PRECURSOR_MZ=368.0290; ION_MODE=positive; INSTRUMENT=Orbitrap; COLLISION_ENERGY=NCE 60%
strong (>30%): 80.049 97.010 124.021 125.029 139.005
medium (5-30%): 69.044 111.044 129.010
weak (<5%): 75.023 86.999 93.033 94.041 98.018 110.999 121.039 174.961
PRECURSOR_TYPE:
[M+H]+
What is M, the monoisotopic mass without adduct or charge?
367.0216
Fragment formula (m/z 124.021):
C6H6NS+
So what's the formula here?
C15H14ClN3O2S2
Translate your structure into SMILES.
O=S(=O)(NCC(c1ccsc1)n1cccn1)c1ccccc1Cl
